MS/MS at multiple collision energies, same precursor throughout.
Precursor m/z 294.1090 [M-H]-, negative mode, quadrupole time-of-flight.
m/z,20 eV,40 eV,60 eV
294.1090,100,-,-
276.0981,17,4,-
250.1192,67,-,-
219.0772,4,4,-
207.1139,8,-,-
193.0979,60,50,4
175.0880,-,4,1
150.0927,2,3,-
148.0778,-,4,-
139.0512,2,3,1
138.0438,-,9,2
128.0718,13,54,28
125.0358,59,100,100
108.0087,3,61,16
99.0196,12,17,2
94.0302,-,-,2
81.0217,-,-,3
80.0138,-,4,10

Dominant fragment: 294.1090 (C13H16N3O5-) at low energy, 125.0358 (C5H5N2O2-) at high energy.
formula	C13H17N3O5
smiles	Cn1c(=O)ccn(CC(=O)N2CCCCC2C(=O)O)c1=O
